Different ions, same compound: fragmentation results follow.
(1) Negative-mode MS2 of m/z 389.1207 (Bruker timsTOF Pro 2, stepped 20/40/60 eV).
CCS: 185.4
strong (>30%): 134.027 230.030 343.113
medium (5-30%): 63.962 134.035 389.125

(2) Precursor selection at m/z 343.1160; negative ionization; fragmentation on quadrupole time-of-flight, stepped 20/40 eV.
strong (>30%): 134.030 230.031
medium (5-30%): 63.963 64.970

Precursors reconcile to 344.1225 from 389.1207 as [M+HCOO]-; 344.1233 from 343.1160 as [M-H]-.
What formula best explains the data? C15H24N2O3S2. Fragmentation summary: from the [M+HCOO]- precursor, 343.113 C15H23N2O3S2-, 230.030 C9H12NO2S2-, 134.027 C4H8NO2S-, 63.962 O2S-. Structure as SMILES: c1cc(S(=O)(=O)N2CC(C)C2)sc1CCNC(=O)C(C)(C)C.
